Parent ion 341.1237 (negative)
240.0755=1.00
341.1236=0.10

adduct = [M-H]-
formula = C15H17F3N4O2
fragments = 240.0755 C11H9F3N3-
smiles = Cc1cc(NC(=O)NC(C)CO)n(-c2cccc(C(F)(F)F)c2)n1
instrument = Bruker timsTOF Pro 2
collision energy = 20 eV
ccs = 179.9
